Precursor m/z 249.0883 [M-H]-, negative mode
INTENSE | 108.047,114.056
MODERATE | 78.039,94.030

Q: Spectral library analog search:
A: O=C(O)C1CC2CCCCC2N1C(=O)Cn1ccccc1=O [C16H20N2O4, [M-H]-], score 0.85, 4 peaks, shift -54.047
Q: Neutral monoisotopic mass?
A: 250.0954
Q: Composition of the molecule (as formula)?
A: C12H14N2O4
Q: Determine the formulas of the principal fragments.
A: 114.056 C5H8NO2-; 108.047 C6H6NO-; 94.030 C5H4NO-
Q: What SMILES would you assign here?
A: O=C(O)C1CCN(C(=O)Cn2ccccc2=O)C1
Q: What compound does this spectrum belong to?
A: 1-[2-(2-oxo-1,2-dihydropyridin-1-yl)acetyl]pyrrolidine-3-carboxylic acid
Q: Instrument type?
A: Bruker timsTOF Pro 2
Q: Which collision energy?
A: 40 eV
Q: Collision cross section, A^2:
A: 158.0
